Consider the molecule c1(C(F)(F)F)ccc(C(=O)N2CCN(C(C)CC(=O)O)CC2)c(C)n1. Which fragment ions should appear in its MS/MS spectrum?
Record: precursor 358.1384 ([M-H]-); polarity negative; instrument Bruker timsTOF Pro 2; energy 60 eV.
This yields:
Masse 68.996 Int. 0.027, Masse 160.038 Int. 1.000, Masse 213.065 Int. 0.022, Masse 214.036 Int. 0.046, Masse 215.045 Int. 0.097, Masse 227.044 Int. 0.063
CCS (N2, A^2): 183.2
